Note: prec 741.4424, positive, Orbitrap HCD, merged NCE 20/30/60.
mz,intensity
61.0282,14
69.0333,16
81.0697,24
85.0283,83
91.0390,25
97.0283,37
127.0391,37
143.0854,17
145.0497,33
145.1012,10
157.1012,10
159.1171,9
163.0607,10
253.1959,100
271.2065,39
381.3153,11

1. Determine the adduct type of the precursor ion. [M+H-H2O]+
2. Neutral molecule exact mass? 758.4453
3. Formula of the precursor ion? C39H65O13+
4. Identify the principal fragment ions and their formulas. 271.2065 C19H27O+; 253.1959 C19H25+; 127.0391 C6H7O3+; 97.0283 C5H5O2+; 85.0283 C4H5O2+
5. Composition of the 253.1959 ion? C19H25+
6. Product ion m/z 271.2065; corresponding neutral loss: C20H38O12
7. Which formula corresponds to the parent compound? C39H66O14
8. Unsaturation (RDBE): 7
9. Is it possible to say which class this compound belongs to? Steroids and steroid derivatives
10. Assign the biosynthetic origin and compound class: Terpenoids; Steroids
11. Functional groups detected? alcohol; glycoside; steroid-type tetracycle
12. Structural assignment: CC(C)CCC1(O)OC2C(O)C3C4CCC5CC(OC6OC(CO)C(O)C(O)C6OC6OC(CO)C(O)C(O)C6O)CCC5(C)C4CCC3(C)C2C1C
13. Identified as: Anemarrhenasaponin I
